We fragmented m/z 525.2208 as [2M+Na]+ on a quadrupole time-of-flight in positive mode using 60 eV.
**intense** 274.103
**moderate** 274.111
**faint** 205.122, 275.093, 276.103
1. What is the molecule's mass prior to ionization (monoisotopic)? 251.1158
2. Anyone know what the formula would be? C13H17NO4
3. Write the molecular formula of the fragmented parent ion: C26H34N2NaO8+
4. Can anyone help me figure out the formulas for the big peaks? 274.103 C13H17NNaO4+
5. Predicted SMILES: C1COCC12COCCN2C(=O)c1occc1C
6. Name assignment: 6-(3-methylfuran-2-carbonyl)-2,9-dioxa-6-azaspiro[4.5]decane
